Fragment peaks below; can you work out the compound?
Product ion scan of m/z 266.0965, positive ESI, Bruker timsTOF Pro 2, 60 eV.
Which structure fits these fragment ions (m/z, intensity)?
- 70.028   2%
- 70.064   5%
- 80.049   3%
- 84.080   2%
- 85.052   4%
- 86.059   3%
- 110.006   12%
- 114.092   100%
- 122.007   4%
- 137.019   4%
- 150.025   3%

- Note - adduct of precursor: [M+H]+
- What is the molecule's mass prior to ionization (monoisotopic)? 265.0885
- Composition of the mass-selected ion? C12H16N3O2S+
- Assigned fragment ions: 150.025 C7H6N2S+, 137.019 C6H5N2S+, 122.007 C6H4NS+, 114.092 C6H12NO+, 110.006 C5H4NS+, 86.059 C4H8NO+, 85.052 C4H7NO+, 70.064 C4H8N+
- Identify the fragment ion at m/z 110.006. C5H4NS+
- Deduce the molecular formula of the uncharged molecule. C12H15N3O2S
- Sum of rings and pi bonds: 7
- Any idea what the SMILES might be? CC1COCCN1CC(=O)Nc1sccc1C#N
